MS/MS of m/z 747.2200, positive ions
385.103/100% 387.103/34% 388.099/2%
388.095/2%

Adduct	[2M+Na]+
Formula	C17H19ClN4O3
Instrument	Bruker timsTOF Pro 2
Collision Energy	40 eV
Ccs	259.3
